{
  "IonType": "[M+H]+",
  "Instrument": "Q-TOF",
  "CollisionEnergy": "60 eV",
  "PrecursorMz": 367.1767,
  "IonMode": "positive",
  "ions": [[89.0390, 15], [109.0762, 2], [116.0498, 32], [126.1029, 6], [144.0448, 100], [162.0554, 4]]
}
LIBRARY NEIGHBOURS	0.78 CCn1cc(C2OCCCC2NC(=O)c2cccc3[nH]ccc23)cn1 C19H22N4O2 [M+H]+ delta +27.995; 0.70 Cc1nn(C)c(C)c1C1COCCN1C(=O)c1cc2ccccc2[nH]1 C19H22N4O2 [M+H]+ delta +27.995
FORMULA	C20H22N4O3
FRAGMENTS	144.0448 C9H6NO+, 126.1029 C6H12N3+, 116.0498 C8H6N+
RDBE	12
GROUPS	amide, benzene ring, pyridine, piperidine
SMILES	CC(C)c1nc(C2CCCN(C(=O)c3cc(=O)c4ccccc4[nH]3)C2)no1
